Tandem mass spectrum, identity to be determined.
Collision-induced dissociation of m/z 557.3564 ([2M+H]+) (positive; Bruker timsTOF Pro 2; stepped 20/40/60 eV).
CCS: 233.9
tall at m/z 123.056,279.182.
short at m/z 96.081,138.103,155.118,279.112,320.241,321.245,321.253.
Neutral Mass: 278.1743
Fragments: 279.182 C14H23N4O2+; 123.056 C6H7N2O+
Formula: C14H22N4O2
Rdbe: 6
Smiles: Cc1nn(C)cc1C(=O)N1CCOC2CCN(C)CC21
